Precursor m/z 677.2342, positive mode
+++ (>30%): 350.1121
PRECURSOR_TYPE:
[2M+Na]+
Formula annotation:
C17H17N3O4
Key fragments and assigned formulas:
350.1121 C17H17N3NaO4+
RDBE:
11
Instrument:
Bruker timsTOF Pro 2
Which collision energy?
20 eV
Collision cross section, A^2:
240.0
